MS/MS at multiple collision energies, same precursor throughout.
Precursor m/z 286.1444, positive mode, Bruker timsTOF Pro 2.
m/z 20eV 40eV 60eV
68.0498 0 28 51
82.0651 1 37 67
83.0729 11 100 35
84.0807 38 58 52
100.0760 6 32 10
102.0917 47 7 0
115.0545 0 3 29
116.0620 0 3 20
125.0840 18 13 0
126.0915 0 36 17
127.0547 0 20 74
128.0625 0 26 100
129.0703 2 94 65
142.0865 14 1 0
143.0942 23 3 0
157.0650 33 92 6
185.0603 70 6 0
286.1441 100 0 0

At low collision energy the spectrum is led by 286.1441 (C17H20NO3+); at high energy, 128.0625 (C10H8+) takes over.
ADDUCT: [M+H]+
FRAGMENTS: 185.0603 C12H9O2+; 157.0650 C11H9O+; 143.0942 C7H13NO2+; 142.0865 C7H12NO2+; 129.0703 C10H9+; 128.0625 C10H8+; 127.0547 C10H7+; 126.0915 C7H12NO+
FORMULA: C17H19NO3
SMILES: O=C(COc1cccc2ccccc12)N1CCCC(O)C1
